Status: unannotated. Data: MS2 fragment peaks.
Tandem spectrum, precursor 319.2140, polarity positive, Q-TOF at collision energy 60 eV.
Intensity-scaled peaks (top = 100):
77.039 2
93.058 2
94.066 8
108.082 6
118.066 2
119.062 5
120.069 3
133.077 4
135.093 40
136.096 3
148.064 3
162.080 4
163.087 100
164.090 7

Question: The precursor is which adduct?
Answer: [M+H]+
Question: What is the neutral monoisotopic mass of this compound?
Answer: 318.2056
Question: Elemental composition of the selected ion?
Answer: C17H27N4O2+
Question: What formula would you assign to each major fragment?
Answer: 163.087 C9H11N2O+, 135.093 C8H11N2+, 94.066 C6H8N+
Question: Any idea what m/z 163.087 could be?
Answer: C9H11N2O+
Question: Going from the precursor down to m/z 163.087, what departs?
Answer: C8H16N2O
Question: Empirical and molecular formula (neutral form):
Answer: C17H26N4O2
Question: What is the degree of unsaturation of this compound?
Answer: 7
Question: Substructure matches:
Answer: lactam; urea; pyridine; piperazine
Question: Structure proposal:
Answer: Cc1cc(C)c(NC(=O)N2CCNC(=O)C2CC(C)C)c(C)n1
